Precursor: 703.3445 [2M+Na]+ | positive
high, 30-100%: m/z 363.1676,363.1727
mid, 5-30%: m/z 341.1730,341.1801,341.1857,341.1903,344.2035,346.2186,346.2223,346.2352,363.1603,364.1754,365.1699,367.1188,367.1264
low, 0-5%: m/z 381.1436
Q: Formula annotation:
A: C20H24N2O3
Q: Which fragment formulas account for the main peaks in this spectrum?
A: 363.1676 C20H24N2NaO3+
Q: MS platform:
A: Bruker timsTOF Pro 2
Q: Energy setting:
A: 20 eV
Q: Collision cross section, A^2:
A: 263.0
